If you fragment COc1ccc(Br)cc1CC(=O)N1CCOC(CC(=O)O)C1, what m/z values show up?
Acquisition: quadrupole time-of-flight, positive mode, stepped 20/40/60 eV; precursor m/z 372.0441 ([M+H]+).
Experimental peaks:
# mz,Abund
86.061,10
89.039,5
90.047,14
91.055,2
92.063,8
100.076,3
110.061,2
120.058,5
128.071,28
146.082,48
168.965,73
170.981,4
198.976,100
372.045,81
Collision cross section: 172.7
